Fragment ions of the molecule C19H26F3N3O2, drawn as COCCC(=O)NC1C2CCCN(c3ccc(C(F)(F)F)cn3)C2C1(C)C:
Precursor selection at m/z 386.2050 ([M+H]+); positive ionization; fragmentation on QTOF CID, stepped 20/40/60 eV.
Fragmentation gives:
93.0708 63
121.1018 49
163.0487 32
175.0484 209
212.0571 59
215.0799 39
227.0800 69
239.0801 45
283.1426 598
386.2070 999
Ion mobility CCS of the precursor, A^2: 187.2
